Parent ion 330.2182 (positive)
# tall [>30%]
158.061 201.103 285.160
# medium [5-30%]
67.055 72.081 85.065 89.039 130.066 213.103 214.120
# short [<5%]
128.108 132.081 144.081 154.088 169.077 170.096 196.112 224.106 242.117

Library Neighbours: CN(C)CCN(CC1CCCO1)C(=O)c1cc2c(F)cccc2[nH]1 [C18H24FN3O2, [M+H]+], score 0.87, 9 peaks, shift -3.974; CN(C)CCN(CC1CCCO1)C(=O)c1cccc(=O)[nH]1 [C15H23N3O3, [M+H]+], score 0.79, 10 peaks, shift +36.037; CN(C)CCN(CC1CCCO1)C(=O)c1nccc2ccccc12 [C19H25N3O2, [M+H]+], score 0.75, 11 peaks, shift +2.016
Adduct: [M+H]+
Formula: C19H27N3O2
Neutral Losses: C2H7N (dimethylamine or ethylamine) to 285.160
Smiles: CN(C)CCN(CC1CCCO1)C(=O)c1cc2ccccc2n1C
Instrument: Bruker timsTOF Pro 2
Collision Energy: 40 eV
Ccs: 182.2
